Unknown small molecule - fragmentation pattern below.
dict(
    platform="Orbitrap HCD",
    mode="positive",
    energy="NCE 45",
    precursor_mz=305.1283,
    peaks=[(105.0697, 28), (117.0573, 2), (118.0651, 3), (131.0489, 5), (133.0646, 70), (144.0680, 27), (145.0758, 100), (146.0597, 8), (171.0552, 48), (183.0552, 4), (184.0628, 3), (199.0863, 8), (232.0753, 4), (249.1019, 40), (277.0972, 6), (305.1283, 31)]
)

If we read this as [M+H]+, the neutral should be 305.1283 - 1.0073 = 304.1210 Da.
21 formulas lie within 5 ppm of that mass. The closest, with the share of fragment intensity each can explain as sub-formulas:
C19H16N2O2 -0.5 ppm, 100%
C9H14F2N8O2 +0.8 ppm, 98%
C10H18FN6O2P -0.9 ppm, 100%
Fragment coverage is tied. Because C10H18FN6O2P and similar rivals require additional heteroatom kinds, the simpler C19H16N2O2 is chosen (-0.5 ppm; RDBE 13).
Breaking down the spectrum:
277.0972 C17H13N2O2+, loss of ethylene (C2H4)
249.1019 C16H13N2O+, loss of C3H4O
199.0863 C12H11N2O+, loss of C7H6O
171.0552 C10H7N2O+, loss of C9H10O
146.0597 C9H8NO+, loss of C10H9NO
145.0758 C9H9N2+, loss of C10H8O2
144.0680 C9H8N2+, loss of C10H9O2
133.0646 C9H9O+, loss of C10H8N2O
105.0697 C8H9+, loss of C11H8N2O2
Explained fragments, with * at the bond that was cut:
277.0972 *Oc1ccccc1C(*)C(=O)Nc1cnc2ccccc2c1
199.0863 *CC(*)C(=O)Nc1cnc2ccccc2c1
171.0552 *C(=O)Nc1cnc2ccccc2c1
145.0758 *Nc1cnc2ccccc2c1
It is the C19H16N2O2 compound drawn as O=C(Nc1cnc2ccccc2c1)C1CCOc2ccccc21.
Alternative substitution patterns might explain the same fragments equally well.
